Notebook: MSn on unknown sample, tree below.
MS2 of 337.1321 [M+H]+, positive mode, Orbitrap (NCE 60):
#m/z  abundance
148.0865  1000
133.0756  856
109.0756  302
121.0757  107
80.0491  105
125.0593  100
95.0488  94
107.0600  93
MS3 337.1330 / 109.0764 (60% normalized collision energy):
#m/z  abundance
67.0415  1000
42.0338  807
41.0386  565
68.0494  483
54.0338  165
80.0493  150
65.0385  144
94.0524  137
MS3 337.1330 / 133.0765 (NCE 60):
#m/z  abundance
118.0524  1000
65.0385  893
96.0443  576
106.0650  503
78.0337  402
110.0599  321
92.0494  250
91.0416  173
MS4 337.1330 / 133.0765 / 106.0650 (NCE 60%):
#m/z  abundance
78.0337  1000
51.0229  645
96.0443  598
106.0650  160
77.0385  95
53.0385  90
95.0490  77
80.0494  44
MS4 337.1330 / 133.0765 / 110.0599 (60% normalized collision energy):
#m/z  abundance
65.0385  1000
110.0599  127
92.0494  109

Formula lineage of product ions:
C15H21N4O3S+, minus C9H12N2O3S gives C6H9N2+
C15H21N4O3S+, minus C7H12N2O3S gives C8H9N2+, minus CHN gives C7H8N+
{"formula": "C15H20N4O3S", "smiles": "c1c(OC)cccc1S(=O)(=O)N1CC(N)C(c2cn(C)cn2)C1", "name": "rac-(3R,4S)-1-(3-methoxybenzenesulfonyl)-4-(1-methyl-1H-imidazol-4-yl)pyrrolidin-3-amine"}
